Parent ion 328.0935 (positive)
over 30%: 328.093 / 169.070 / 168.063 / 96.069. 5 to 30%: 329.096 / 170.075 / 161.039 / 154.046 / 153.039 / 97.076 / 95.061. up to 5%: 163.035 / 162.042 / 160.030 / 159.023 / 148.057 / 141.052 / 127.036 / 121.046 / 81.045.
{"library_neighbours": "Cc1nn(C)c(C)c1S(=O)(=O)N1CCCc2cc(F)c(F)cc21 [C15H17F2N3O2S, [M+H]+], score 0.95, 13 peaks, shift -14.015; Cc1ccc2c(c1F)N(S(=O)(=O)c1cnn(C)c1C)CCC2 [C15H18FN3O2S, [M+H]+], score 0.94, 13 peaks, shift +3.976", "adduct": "[M+H]+", "formula": "C14H15F2N3O2S", "precursor_ion": "C14H16F2N3O2S+", "fragments": "168.063 C9H8F2N+, 154.046 C8H6F2N+, 96.069 C5H8N2+", "smiles": "Cc1[nH]nc(C)c1S(=O)(=O)N1CCCc2cc(F)c(F)cc21", "name": "1-[(3,5-dimethyl-1H-pyrazol-4-yl)sulfonyl]-6,7-difluoro-1,2,3,4-tetrahydroquinoline", "instrument": "Bruker timsTOF Pro 2", "collision_energy": "stepped 20/40/60 eV", "ccs": "170.8"}
